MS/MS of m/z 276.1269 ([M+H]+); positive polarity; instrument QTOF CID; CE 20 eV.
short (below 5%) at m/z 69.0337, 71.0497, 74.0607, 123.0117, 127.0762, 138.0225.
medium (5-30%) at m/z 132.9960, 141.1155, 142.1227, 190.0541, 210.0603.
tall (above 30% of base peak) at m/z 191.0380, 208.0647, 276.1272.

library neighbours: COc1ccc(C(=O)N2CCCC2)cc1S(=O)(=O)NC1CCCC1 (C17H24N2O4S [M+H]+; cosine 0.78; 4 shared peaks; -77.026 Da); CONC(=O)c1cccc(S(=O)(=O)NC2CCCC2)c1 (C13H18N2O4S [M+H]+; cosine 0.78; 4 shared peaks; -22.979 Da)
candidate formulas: C10H15F2N5O2 (+0.9 ppm), C12H21NO4S (+1.8 ppm), C15H18ClN3 (+2.5 ppm), C12H22ClN3S (-9.7 ppm), C12H18FNO5 (+9.9 ppm); 18 CHNOPSFCl formulas within 10 ppm
formula: C12H21NO4S
precursor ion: C12H22NO4S+
fragments: 208.0647 C7H14NO4S+, 191.0380 C7H11O4S+, 132.9960 C4H5O3S+
smiles: C1COCC1S(=O)(=O)C(C)C(=O)NC1CCCC1
